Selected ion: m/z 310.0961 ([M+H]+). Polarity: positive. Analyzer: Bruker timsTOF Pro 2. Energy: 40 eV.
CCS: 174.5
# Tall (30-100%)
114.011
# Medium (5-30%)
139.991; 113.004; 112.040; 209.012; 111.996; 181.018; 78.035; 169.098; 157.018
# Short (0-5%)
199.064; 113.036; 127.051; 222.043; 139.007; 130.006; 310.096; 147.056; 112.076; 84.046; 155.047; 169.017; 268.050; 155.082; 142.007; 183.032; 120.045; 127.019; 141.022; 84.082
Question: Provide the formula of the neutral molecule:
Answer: C14H16ClN3O3
Question: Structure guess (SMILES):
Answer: CCCN(C(=O)c1ccncc1Cl)C1CC(=O)N(C)C1=O
